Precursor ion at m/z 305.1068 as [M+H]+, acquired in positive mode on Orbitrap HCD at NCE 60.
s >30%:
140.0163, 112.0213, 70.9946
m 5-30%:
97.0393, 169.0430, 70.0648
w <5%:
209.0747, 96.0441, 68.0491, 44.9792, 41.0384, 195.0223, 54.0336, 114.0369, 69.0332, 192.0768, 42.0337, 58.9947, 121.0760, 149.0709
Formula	C14H16N4O2S
Smiles	Cc1nc(C)c(C(=O)N2CCC(Oc3cnccn3)C2)s1
